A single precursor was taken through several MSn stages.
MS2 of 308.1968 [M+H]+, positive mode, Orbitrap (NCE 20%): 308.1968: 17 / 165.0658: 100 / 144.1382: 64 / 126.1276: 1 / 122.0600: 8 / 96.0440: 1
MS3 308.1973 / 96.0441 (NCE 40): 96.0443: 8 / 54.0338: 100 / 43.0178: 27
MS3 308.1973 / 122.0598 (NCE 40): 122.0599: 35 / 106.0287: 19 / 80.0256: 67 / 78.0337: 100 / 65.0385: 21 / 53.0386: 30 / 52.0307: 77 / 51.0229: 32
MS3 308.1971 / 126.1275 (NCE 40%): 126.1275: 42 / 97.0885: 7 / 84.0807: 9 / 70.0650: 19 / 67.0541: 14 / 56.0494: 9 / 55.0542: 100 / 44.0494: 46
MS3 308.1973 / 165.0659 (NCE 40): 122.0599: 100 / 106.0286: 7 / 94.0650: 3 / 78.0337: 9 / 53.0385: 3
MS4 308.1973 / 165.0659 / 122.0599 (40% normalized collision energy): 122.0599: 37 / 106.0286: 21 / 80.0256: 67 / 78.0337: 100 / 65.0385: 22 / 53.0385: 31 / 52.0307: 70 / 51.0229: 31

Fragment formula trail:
C16H26N3O3+, minus C11H20N2O2 gives C5H6NO+
C16H26N3O3+, minus C9H18N2O2 gives C7H8NO+
C16H26N3O3+, minus C8H10N2O3 gives C8H16N+
C16H26N3O3+, minus C8H17NO gives C8H9N2O2+, minus CHNO gives C7H8NO+
{"formula": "C16H25N3O3", "smiles": "COc1ccc(CNC(=O)N2CCC(O)CC(C)(C)C2)nc1"}
